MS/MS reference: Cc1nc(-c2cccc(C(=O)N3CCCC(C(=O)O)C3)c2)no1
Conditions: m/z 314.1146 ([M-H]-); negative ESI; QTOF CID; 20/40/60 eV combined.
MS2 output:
83.0253	38
116.0380	5
172.0522	21
186.0671	14
228.1134	73
270.1239	100
314.1153	73
CCS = 186.7
